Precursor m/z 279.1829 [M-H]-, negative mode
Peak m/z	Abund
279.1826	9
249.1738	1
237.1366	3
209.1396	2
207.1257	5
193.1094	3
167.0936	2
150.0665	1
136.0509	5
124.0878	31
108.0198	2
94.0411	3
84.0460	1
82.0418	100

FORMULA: C14H24N4O2
PRECURSOR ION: C14H23N4O2-
FRAGMENTS: 237.1366 C11H17N4O2-, 207.1257 C10H15N4O-, 136.0509 C6H6N3O-, 124.0878 C6H10N3-, 82.0418 C3H4N3-
NEUTRAL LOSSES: C3H6 (propene) to 237.1366
SMILES: CCCn1[nH]ccc1=NC(=O)CN1CCOCC(C)C1
INSTRUMENT: Bruker timsTOF Pro 2
COLLISION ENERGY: 40 eV
CCS: 170.9
